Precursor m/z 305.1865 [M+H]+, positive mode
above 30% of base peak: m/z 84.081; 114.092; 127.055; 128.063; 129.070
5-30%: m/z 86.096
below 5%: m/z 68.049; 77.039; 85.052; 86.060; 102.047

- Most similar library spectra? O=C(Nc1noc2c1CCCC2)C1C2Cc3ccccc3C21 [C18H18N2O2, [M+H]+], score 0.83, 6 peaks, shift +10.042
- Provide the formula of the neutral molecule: C17H24N2O3
- Interpreted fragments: 129.070 C10H9+; 128.063 C10H8+; 84.081 C5H10N+
- Give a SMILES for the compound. CCN1CCOC(C(=O)NCC2(O)Cc3ccccc3C2)C1
- Instrument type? Bruker timsTOF Pro 2
- Collision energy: 60 eV
- Collision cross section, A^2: 177.8
